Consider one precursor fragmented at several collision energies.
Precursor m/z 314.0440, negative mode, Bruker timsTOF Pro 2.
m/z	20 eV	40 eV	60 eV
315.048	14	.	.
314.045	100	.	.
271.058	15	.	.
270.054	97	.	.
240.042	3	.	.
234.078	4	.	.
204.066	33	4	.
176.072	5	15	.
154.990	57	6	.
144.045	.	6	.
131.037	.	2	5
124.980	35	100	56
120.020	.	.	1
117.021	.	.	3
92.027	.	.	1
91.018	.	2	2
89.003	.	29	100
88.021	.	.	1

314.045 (C13H13ClNO6-) dominates at low energy and 89.003 (C6HO-) at high energy.
- What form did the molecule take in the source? [M-H]-
- Note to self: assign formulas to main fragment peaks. 270.054 C12H13ClNO4-; 204.066 C11H10NO3-; 154.990 C7H4ClO2-; 124.980 C6H2ClO-; 89.003 C6HO-
- Molecular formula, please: C13H14ClNO6
- Compound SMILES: COCCC(NC(=O)c1cc(Cl)c2c(c1)OCO2)C(=O)O
